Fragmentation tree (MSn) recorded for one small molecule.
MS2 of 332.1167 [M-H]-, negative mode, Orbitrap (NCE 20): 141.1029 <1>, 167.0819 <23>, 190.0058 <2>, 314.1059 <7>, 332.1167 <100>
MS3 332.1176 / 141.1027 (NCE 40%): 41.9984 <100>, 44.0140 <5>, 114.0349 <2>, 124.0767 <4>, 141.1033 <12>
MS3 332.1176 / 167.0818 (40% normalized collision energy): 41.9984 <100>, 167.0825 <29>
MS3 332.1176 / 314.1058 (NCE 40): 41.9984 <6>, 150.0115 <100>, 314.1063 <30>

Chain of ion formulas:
C17H19ClN3O2-, minus C10H6ClNO gives C7H13N2O-
C17H19ClN3O2-, minus C9H8ClN gives C8H11N2O2-
C17H19ClN3O2-, minus H2O gives C17H17ClN3O-
formula	C17H20ClN3O2
smiles	NC(=O)C1(NC(=O)Cn2ccc3ccc(Cl)cc32)CCCCC1
name	1-[2-(6-chloro-1H-indol-1-yl)acetamido]cyclohexane-1-carboxamide
